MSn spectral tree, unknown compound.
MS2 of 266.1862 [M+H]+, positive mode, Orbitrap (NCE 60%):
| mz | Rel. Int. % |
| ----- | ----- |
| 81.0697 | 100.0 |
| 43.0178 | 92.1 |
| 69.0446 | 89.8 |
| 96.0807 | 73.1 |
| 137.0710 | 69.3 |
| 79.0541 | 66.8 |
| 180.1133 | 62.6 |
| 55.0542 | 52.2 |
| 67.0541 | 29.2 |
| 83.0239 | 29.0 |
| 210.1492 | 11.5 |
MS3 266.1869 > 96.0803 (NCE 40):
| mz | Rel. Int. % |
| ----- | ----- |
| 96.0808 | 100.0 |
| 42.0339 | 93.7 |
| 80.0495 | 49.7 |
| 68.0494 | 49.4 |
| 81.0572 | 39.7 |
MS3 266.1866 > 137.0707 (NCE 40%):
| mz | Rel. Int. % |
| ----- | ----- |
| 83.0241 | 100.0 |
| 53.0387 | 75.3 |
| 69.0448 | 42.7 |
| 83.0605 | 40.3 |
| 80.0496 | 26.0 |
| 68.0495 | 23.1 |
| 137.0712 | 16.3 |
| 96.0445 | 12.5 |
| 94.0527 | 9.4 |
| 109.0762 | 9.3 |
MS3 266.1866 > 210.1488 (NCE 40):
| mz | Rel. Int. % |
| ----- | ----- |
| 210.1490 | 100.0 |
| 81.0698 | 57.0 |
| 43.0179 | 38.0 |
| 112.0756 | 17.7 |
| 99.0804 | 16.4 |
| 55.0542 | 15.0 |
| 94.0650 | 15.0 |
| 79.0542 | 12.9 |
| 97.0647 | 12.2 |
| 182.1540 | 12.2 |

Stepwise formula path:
C14H24N3O2+ -(C8H14N2O2)-> C6H10N+
C14H24N3O2+ -(C7H15NO)-> C7H9N2O+
C14H24N3O2+ -(C2H4N2)-> C12H20NO2+
- Determine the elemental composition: C14H23N3O2
- Write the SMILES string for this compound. Cc1noc(C2CCN(CC3CCCCO3)CC2)n1
